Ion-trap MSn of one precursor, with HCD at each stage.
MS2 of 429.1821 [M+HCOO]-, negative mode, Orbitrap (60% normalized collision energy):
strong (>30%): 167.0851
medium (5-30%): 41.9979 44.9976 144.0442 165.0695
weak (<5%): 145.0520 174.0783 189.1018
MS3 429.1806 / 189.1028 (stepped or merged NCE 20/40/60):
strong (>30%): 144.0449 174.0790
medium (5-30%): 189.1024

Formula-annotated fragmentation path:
C26H25N2O4-, minus C15H12O3 gives C11H13N2O-
Elemental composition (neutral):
C25H24N2O2
Molecule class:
Benzene and substituted derivatives / Diphenylmethanes
Inferred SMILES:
COc1ccc2[nH]cc(CCNC(=O)C(c3ccccc3)c3ccccc3)c2c1
